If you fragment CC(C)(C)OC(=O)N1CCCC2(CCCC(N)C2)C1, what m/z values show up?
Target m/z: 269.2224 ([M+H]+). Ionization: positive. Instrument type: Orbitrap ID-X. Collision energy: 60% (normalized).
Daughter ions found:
44.0493,"49" "C2H6N+"
57.0696,"7" "C4H9+"
67.0539,"28" "C5H7+"
70.0648,"28" "C4H8N+"
79.0538,"24" "C6H7+"
81.0695,"17" "C6H9+"
84.0804,"14" "C5H10N+"
88.0389,"70" "C3H6NO2+"
93.0695,"40" "C7H9+"
96.0804,"7" "C6H10N+"
107.0852,"13" "C8H11+"
109.1008,"16" "C8H13+"
114.0546,"25" "C5H8NO2+"
121.1008,"27" "C9H13+"
128.0702,"14" "C6H10NO2+"
135.1165,"27" "C10H15+"
152.1430,"100" "C10H18N+"
169.1697,"29" "C10H21N2+"
195.1489,"10" "C11H19N2O+"
196.1331,"7" "C11H18NO2+"
